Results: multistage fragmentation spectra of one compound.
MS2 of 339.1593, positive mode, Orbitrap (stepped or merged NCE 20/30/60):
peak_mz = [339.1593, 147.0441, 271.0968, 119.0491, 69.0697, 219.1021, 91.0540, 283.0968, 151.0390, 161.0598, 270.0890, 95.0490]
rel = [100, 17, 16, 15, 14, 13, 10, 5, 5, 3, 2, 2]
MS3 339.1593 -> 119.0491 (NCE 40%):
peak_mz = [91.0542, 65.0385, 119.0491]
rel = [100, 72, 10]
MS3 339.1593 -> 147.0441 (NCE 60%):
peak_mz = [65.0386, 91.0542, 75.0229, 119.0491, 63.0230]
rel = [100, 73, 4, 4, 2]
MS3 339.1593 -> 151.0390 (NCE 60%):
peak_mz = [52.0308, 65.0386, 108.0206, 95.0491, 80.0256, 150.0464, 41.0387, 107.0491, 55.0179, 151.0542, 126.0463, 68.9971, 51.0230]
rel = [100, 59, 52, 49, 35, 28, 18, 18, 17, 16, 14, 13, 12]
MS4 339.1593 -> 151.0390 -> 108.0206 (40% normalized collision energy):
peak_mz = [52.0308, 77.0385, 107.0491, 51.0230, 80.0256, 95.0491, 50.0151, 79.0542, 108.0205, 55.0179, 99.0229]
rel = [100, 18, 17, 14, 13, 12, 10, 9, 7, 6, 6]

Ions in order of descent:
C21H23O4+ -(C13H16O3)-> C8H7O+
C21H23O4+ -(C12H16O2)-> C9H7O2+
C21H23O4+ -(C13H16O)-> C8H7O3+ -(C2H3O)-> C6H4O2+
Q: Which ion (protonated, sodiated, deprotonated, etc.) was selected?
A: [M+H]+
Q: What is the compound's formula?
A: C21H22O4
Q: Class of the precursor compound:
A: Phenylpropanoids and polyketides > Flavonoids > Flavans
Q: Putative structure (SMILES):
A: COc1cc2c(cc1CC=C(C)C)C(=O)CC(c1ccc(O)cc1)O2
Q: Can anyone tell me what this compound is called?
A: Bavachinin
